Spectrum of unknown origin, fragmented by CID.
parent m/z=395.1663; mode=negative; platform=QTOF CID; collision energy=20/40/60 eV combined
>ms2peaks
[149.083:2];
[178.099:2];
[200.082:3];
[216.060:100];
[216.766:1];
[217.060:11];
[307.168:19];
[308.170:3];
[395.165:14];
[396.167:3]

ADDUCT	[M-H]-
FORMULA	C20H24N6OS
SMILES	CC(Sc1nc(C2CC2)n(-c2ccccc2)n1)C(=O)Nc1ccnn1C(C)C
